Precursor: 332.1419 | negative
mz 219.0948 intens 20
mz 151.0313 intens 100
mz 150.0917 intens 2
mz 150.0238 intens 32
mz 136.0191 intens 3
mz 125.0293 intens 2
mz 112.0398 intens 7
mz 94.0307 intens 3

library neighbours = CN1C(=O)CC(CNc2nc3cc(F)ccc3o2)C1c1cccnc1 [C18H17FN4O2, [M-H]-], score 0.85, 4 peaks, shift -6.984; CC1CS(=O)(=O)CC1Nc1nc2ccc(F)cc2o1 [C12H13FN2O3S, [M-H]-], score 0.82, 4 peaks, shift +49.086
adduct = [M-H]-
formula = C17H20FN3O3
fragments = 219.0948 C12H12FN2O-; 151.0313 C7H4FN2O-; 150.0238 C7H3FN2O-
groups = amide, alcohol, benzene ring, piperidine, aryl fluoride
smiles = O=C(NC1CC1)C(O)C1CCN(c2nc3cc(F)ccc3o2)CC1
instrument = Bruker timsTOF Pro 2
collision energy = 40 eV
ccs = 185.4
